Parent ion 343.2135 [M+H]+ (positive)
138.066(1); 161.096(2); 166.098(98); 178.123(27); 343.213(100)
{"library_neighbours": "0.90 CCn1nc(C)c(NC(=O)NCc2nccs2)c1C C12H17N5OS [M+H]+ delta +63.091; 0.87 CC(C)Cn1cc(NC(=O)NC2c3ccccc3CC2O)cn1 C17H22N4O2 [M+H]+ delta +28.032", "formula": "C19H26N4O2", "fragments": "178.123 C11H16NO+, 166.098 C8H12N3O+", "rdbe": "9", "smiles": "CCn1nc(C)c(NC(=O)N2CCC(c3ccc(OC)cc3)C2)c1C", "name": "N-(1-ethyl-3,5-dimethyl-1H-pyrazol-4-yl)-3-(4-methoxyphenyl)pyrrolidine-1-carboxamide", "instrument": "Bruker timsTOF Pro 2", "collision_energy": "20 eV", "ccs": "195.4"}
